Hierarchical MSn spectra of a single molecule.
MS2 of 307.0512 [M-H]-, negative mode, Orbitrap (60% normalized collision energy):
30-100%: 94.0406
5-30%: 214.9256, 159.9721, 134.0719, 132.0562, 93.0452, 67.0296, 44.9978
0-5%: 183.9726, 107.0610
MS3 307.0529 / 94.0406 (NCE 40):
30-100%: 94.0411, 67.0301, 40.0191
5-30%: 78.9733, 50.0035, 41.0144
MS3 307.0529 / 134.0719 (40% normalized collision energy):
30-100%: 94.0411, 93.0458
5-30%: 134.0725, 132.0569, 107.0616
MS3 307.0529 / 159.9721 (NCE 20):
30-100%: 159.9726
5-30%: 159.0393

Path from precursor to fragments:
C14H13Cl2N4-, minus C10H9Cl2N gives C4H4N3-
C14H13Cl2N4-, minus C7H5Cl2N gives C7H8N3-
C14H13Cl2N4-, minus C8H9N3 gives C6H4Cl2N-
{"formula": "C14H14Cl2N4", "smiles": "Clc1ccc(N2CCC(Nc3cnccn3)C2)cc1Cl"}
